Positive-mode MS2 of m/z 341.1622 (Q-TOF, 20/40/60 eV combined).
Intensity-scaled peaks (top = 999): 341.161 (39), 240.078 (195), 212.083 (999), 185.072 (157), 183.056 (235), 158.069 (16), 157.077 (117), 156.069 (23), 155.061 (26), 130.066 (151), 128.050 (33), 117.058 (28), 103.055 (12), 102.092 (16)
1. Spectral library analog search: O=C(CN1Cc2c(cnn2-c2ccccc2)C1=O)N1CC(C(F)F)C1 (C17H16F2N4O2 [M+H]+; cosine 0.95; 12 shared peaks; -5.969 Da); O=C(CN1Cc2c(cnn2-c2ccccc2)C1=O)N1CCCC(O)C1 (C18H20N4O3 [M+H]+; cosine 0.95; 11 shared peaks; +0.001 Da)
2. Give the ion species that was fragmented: [M+H]+
3. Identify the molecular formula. C18H20N4O3
4. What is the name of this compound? 5-{2-[2-(methoxymethyl)azetidin-1-yl]-2-oxoethyl}-1-phenyl-1H,4H,5H,6H-pyrrolo[3,4-c]pyrazol-4-one
5. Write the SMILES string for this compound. COCC1CCN1C(=O)CN1Cc2c(cnn2-c2ccccc2)C1=O
